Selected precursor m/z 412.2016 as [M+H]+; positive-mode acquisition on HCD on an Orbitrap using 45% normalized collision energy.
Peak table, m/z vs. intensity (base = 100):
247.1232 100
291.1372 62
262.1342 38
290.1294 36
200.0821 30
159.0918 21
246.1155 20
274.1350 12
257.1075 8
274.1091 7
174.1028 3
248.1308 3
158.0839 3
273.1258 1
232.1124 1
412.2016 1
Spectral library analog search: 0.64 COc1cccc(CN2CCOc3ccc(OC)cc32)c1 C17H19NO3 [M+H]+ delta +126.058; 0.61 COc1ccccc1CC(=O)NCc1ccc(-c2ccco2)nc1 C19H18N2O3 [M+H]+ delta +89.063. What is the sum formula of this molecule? C26H25N3O2. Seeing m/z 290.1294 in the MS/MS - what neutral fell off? C8H10O. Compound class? Aminoquinolines and derivatives. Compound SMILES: CCc1ccc(OCc2ccccc2C(=O)Nc2ccc3nc(C)cc(N)c3c2)cc1.
